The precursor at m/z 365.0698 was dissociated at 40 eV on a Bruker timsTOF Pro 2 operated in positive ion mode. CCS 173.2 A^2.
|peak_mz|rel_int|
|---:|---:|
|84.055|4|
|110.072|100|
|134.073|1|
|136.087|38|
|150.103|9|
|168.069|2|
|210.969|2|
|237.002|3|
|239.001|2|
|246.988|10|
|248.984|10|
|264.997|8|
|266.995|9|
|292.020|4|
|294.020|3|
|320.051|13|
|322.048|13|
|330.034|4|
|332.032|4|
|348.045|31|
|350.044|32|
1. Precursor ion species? [M+H]+
2. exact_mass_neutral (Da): 364.0647
3. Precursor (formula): C14H18BrN6O+
4. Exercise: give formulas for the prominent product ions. 348.045 C14H15BrN5O+, 320.051 C13H15BrN5+, 264.997 C11H10BrN2O+, 246.988 C11H8BrN2+, 150.103 C8H12N3+, 136.087 C7H10N3+, 110.072 C5H8N3+, 84.055 C3H6N3+
5. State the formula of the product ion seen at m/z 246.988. C11H8BrN2+
6. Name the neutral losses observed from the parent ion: H3N (ammonia) to 348.045; CH3NO (formamide (or NH3 + CO)) to 320.051
7. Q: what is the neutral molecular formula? C14H17BrN6O
8. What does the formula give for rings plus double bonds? 9
9. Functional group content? amide; aniline nitrogen; pyridine; piperidine; aryl bromide
10. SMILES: Cn1cnnc1C1CCCN(c2cc(Br)cnc2C(N)=O)C1
